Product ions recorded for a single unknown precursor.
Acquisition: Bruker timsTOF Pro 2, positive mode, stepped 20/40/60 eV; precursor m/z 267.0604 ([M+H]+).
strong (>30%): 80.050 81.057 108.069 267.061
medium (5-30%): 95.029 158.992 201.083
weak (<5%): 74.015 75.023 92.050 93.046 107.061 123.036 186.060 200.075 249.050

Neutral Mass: 266.0525
Precursor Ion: C12H12FN2O2S+
Fragments: 158.992 C6H4FO2S+, 108.069 C6H8N2+, 95.029 C6H4F+, 80.050 C5H6N+, 75.023 C6H3+
Formula: C12H11FN2O2S
Rdbe: 8
Groups: aniline nitrogen, sulfonamide, benzene ring, pyridine, aryl fluoride
Smiles: Cc1ccc(NS(=O)(=O)c2ccc(F)cc2)cn1
